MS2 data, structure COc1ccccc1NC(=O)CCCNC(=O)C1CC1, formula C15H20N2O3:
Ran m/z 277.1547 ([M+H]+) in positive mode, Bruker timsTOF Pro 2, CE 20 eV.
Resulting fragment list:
  69.034 100 "C4H5O+"
  86.060 10 "C4H8NO+"
  124.078 26 "C7H10NO+"
  154.087 84 "C8H12NO2+"
  191.117 20 "C11H15N2O+"
  192.103 29 "C11H14NO2+"
  192.114 4
  259.139 2
Ion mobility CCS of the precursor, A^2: 168.7
